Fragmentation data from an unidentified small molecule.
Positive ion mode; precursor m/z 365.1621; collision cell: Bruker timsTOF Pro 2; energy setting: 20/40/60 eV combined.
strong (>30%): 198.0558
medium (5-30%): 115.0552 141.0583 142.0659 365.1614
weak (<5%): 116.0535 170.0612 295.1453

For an [M+H]+ ion, the uncharged species has mass 365.1621 - 1.0073 = 364.1548 Da.
Tolerance 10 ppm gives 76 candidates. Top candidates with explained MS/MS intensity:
C17H21FN4O4 +0.4 ppm, 99%
C18H25N2O4P -1.0 ppm, 98%
C10H21FN10O2S -1.5 ppm, 94%
C13H20N10OS +1.6 ppm, 100%
C20H20N4O3 +3.5 ppm, 99%
Tied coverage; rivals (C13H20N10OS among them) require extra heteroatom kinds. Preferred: C20H20N4O3, +3.5 ppm, RDBE 13.
Diagnostic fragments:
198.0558 C12H8NO2+, loss of C8H13N3O
170.0612 C11H8NO+, loss of C9H13N3O2
142.0659 C10H8N+, loss of C10H13N3O3
141.0583 C10H7N+, loss of C10H14N3O3
The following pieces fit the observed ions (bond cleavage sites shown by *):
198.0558 *C(=O)c1ccc(Oc2cccnc2)cc1
170.0612 *c1ccc(Oc2cccnc2)cc1
Spectrum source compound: O=C(c1ccc(Oc2cccnc2)cc1)N1CCCCCC1c1ncon1, C20H20N4O3.
